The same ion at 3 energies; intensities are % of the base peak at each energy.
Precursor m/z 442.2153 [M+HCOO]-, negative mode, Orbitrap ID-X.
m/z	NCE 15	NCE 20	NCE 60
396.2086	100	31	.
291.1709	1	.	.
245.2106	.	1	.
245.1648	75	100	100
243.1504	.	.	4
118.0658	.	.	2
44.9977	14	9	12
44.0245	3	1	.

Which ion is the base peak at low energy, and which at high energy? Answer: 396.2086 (C23H27FN3O2-) and 245.1648 (C15H21N2O-), respectively.
{"formula": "C23H28FN3O2", "name": "N1-(3-FLUORO-4-METHYLPHENYL)-4-METHYL-N4-[(4-METHYLPHENYL)METHYL]PIPERIDINE-1,4-DICARBOXAMIDE", "smiles": "Cc1ccc(CNC(=O)C2(C)CCN(C(=O)Nc3ccc(C)c(F)c3)CC2)cc1"}
